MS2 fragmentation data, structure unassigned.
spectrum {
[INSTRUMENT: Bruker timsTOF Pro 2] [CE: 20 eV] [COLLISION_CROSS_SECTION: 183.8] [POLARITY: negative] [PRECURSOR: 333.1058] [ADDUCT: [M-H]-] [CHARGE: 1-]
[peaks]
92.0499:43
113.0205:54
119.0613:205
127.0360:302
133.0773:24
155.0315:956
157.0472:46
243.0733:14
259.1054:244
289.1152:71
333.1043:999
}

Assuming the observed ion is [M-H]-, M is 333.1058 + 1.0073 = 334.1131 Da.
Accurate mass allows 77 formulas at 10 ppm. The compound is C17H16F2N2O3 (+0.5 ppm, 10 rings plus double bonds).
Proposed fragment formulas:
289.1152 C16H15F2N2O-, loss of carbon dioxide (CO2)
259.1054 C15H13F2N2-, loss of C2H2O3
157.0472 C8H7F2O-, loss of C9H8N2O2
155.0315 C8H5F2O-, loss of C9H10N2O2
127.0360 C7H5F2-, loss of C10H10N2O3
119.0613 C7H7N2-, loss of C10H8F2O3
113.0205 C6H3F2-, loss of C11H12N2O3
Correct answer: O=C(O)c1cccnc1CN1CCOC(c2ccc(F)c(F)c2)C1 with formula C17H16F2N2O3
